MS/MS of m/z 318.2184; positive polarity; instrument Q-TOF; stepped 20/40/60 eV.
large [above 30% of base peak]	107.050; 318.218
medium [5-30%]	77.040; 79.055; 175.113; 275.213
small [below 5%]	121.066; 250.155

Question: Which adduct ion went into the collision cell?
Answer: [M+H]+
Question: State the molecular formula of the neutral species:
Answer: C18H27N3O2
Question: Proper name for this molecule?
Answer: (1-{[2-(cyclopentyloxy)phenyl]methyl}piperidin-4-yl)urea
Question: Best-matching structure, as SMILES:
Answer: NC(=O)NC1CCN(Cc2ccccc2OC2CCCC2)CC1
